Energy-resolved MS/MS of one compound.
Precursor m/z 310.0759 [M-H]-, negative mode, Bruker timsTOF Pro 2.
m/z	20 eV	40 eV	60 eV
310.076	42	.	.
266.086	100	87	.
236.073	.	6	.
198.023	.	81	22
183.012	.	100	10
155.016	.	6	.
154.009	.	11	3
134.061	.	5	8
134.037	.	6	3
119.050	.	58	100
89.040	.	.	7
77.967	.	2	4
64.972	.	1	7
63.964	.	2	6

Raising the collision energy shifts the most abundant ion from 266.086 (C13H16NO3S-) to 119.050 (C8H7O-).
{"fragments": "266.086 C13H16NO3S-; 198.023 C8H8NO3S-; 183.012 C8H7O3S-; 154.009 C7H6O2S-; 119.050 C8H7O-", "formula": "C14H17NO5S", "smiles": "O=C(O)C1CCCN(S(=O)(=O)c2cccc3c2OCC3)C1"}
